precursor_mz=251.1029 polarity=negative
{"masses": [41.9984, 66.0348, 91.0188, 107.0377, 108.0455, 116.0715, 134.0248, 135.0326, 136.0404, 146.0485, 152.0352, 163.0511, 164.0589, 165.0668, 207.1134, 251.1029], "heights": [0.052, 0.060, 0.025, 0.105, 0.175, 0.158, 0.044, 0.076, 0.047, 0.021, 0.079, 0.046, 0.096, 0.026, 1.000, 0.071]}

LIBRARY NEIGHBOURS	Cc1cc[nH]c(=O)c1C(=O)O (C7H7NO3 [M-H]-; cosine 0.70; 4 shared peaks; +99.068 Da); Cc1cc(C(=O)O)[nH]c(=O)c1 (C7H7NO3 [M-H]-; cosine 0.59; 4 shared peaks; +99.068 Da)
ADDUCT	[M-H]-
NEUTRAL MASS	252.1110
FORMULA	C12H16N2O4
PRECURSOR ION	C12H15N2O4-
GROUPS	carboxylic acid, amide, pyridine
SMILES	CCCN(CC(=O)O)C(=O)c1ccc(C)[nH]c1=O
INSTRUMENT	Orbitrap ID-X, MSn scans merged into one pseudo-MS2
COLLISION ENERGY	NCE 20/30/40/60 merged
